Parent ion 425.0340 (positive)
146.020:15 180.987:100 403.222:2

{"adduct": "[M+Na]+", "neutral_mass": "402.0441", "formula": "C19H15ClN2O4S", "fragments": "180.987 C9H6ClS+", "smiles": "CCOC(=O)c1c(C)oc2ncn(Cc3sc4ccccc4c3Cl)c(=O)c12", "name": "ethyl 3-[(3-chloro-1-benzothiophen-2-yl)methyl]-6-methyl-4-oxo-3H,4H-furo[2,3-d]pyrimidine-5-carboxylate", "instrument": "Bruker timsTOF Pro 2", "collision_energy": "60 eV", "ccs": "199.1"}
